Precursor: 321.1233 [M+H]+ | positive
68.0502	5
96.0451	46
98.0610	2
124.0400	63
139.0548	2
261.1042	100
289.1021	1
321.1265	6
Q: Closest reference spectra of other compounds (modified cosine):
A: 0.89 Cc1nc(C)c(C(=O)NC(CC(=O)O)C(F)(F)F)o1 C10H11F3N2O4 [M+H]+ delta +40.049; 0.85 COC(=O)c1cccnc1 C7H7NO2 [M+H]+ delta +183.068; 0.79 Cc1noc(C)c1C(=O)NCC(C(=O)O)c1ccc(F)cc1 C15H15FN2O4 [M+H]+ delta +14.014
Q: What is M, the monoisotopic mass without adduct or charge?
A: 320.1172
Q: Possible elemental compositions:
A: C13H17N6O2P (+3.0 ppm), C16H17FN2O4 (-3.8 ppm), C9H17FN8O2S (-5.9 ppm), C18H21ClO3 (-5.9 ppm); 60 CHNOPSFCl formulas within 10 ppm
Q: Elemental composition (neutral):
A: C16H17FN2O4
Q: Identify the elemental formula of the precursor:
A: C16H18FN2O4+
Q: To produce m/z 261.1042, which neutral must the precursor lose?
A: C2H4O2
Q: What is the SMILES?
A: COC(=O)C(Cc1ccc(F)cc1)NC(=O)c1oc(C)nc1C
Q: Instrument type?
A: Bruker timsTOF Pro 2
Q: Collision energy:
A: stepped 20/40/60 eV
Q: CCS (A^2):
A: 166.9
